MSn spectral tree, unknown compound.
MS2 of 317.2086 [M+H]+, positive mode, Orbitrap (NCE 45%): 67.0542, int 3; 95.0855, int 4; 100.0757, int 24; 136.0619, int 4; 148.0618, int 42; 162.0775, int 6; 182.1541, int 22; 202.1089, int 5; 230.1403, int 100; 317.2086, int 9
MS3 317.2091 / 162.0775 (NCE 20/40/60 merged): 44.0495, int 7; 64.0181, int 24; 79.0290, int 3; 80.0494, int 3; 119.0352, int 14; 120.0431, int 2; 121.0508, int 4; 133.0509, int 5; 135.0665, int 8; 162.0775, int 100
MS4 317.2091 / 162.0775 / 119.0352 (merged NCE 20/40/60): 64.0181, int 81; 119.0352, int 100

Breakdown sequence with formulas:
C16H25N6O+, minus C9H17NO gives C7H8N5+, minus C2H5N gives C5H3N4+
1. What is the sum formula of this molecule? C16H24N6O
2. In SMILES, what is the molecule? C1CN(CCC2CCN(c3ncnc4[nH]ncc34)CC2)CCO1
